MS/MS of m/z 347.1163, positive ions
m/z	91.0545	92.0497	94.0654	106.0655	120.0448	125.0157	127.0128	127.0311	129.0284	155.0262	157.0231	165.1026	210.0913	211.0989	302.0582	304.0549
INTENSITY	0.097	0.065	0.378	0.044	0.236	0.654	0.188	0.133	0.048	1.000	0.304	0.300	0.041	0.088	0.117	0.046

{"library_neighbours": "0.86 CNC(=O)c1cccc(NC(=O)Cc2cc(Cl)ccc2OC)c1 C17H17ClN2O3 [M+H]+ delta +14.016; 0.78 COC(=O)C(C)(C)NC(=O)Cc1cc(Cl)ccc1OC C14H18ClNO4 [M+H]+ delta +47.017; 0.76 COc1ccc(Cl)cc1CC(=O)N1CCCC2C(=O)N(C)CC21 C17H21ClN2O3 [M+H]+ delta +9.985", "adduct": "[M+H]+", "formula": "C18H19ClN2O3", "fragments": "165.1026 C9H13N2O+; 155.0262 C8H8ClO+; 125.0157 C7H6Cl+; 120.0448 C7H6NO+; 94.0654 C6H8N+", "groups": "amide, methoxy, benzene ring, aryl chloride", "smiles": "CCNC(=O)c1cccc(NC(=O)Cc2cc(Cl)ccc2OC)c1", "instrument": "Bruker timsTOF Pro 2", "collision_energy": "40 eV", "ccs": "189.8"}
